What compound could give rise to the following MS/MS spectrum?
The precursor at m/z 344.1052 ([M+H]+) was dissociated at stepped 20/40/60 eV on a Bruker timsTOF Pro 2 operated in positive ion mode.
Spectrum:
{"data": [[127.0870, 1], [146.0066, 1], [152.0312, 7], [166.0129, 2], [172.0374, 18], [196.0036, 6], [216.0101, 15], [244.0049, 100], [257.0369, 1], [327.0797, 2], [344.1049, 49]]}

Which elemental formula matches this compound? C15H16F3N3OS
Structure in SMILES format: Cc1c(C(=O)N2CCC(CN)C2)sc2nc(C(F)(F)F)ccc12
